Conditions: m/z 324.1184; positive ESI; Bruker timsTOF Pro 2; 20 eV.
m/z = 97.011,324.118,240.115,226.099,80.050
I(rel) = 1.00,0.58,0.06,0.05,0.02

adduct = [M+H]+
formula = C15H18FN3O2S
rdbe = 8
smiles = O=C(Cc1ccon1)NCC1CC(F)CN1Cc1cccs1
